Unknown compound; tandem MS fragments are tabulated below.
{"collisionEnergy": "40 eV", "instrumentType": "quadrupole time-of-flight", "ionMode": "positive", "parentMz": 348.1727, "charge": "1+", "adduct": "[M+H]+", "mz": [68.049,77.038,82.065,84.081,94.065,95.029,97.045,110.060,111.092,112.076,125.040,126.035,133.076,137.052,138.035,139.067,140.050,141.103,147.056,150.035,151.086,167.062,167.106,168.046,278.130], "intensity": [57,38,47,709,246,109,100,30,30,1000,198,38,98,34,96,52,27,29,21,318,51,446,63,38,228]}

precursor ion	C18H23FN3O3+
diagnostic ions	84.081 = tetrahydropyridinium (piperidine type)
formula	C18H22FN3O3
smiles	c1(COc2cccc(F)c2)noc(C2CCN(C(=O)C(C)C)CC2)n1
